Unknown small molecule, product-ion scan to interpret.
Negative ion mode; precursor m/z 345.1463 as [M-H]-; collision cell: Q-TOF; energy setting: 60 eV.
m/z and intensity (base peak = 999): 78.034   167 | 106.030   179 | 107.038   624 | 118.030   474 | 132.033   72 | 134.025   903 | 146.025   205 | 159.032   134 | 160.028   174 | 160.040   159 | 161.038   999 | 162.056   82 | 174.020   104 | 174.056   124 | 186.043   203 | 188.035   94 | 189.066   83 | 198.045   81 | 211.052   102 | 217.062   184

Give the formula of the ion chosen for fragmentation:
C18H21N2O5-
Looking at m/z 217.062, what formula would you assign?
C11H9N2O3-
Lost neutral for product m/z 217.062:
C7H12O2
Write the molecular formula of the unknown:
C18H22N2O5
Annotation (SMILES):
COC(=O)C1CC(C(=O)Nc2ccc(OC)cc2C(=O)NC2CC2)C1
